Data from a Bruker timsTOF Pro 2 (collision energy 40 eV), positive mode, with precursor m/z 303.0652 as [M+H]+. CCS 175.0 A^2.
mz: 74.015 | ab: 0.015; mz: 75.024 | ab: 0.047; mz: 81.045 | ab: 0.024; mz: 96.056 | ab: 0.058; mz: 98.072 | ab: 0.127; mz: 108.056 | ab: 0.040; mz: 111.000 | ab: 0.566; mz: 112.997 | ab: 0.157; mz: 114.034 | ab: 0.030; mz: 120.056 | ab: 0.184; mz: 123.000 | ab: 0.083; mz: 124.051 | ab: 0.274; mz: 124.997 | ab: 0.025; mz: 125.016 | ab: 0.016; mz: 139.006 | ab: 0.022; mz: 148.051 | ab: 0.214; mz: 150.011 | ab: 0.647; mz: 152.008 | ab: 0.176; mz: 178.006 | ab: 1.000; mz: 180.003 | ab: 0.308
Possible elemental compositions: C11H12ClFN4O3 (-0.9 ppm), C7H10F4N6OS (+2.1 ppm), C14H11ClN4O2 (+2.9 ppm); 68 CHNOPSFCl formulas within 10 ppm. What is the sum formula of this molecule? C14H11ClN4O2. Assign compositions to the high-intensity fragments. 178.006 C9H5ClNO+; 150.011 C8H5ClN+; 111.000 C6H4Cl+. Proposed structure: Cn1ccc(NC(=O)c2cc(-c3cccc(Cl)c3)no2)n1.
